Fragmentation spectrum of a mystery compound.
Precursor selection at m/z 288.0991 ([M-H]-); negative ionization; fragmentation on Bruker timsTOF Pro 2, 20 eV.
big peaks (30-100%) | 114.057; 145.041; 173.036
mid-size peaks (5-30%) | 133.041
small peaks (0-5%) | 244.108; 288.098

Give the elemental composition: C14H15N3O4
Translate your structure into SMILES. O=C(O)CN(C(=O)Cn1c(=O)[nH]c2ccccc21)C1CC1
